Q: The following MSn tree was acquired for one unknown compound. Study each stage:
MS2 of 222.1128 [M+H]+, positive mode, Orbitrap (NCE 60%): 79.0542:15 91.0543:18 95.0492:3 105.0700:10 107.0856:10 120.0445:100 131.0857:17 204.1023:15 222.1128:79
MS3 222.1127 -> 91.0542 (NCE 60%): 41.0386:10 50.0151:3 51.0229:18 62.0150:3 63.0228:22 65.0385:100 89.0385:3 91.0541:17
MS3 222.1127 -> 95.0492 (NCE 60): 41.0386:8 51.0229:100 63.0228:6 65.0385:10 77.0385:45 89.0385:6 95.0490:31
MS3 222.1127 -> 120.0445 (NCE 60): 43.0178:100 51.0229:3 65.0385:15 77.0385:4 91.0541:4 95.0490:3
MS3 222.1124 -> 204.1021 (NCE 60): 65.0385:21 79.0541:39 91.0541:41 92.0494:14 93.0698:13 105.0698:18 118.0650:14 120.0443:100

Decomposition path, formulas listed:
C12H16NO3+ -(C5H10O2)-> C7H6NO+
C12H16NO3+ -(H2O)-> C12H14NO2+
Formula	C12H15NO3
Smiles	CC1(C)CCc2[nH]c(=O)c(C(=O)O)cc2C1
Name	6,6-dimethyl-2-oxo-1,2,5,6,7,8-hexahydroquinoline-3-carboxylic acid
